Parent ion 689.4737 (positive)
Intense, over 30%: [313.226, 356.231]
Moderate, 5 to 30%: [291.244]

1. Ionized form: [2M+Na]+
2. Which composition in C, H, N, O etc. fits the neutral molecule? C19H31N3O2
3. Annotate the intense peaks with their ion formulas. 356.231 C19H31N3NaO2+, 313.226 C18H30N2NaO+, 291.244 C18H31N2O+
4. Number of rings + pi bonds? 6
5. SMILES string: CC(C)(C)c1cccc(OCCCN2CCCN(C(N)=O)CC2)c1
6. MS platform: Bruker timsTOF Pro 2
7. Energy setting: 60 eV
8. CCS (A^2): 258.8
